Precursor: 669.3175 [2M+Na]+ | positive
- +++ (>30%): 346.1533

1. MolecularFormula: C19H21N3O2
2. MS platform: Bruker timsTOF Pro 2
3. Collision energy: 20 eV
4. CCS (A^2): 249.8
